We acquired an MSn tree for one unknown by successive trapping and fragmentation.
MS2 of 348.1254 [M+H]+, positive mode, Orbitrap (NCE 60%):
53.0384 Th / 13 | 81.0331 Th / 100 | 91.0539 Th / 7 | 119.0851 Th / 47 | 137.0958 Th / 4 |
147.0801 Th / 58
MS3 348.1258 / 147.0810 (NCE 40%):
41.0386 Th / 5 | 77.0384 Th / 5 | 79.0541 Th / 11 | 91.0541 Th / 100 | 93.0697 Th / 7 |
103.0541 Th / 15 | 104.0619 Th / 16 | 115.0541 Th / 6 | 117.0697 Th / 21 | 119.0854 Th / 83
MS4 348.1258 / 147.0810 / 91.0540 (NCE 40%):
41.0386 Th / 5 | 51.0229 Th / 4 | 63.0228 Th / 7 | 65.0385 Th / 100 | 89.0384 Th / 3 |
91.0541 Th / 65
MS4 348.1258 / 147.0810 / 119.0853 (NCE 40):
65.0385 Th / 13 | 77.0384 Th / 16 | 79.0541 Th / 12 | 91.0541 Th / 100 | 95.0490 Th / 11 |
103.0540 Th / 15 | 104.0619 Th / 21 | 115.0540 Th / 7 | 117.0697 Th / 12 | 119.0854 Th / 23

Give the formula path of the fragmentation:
C18H22NO4S+, minus C8H11NO3S gives C10H11O+, minus C3H4O gives C7H7+
C18H22NO4S+, minus C8H11NO3S gives C10H11O+, minus CO gives C9H11+
FORMULA	C18H21NO4S
SMILES	Cc1cc(C)c(C(=O)N2CC(S(=O)(=O)Cc3ccco3)C2)c(C)c1
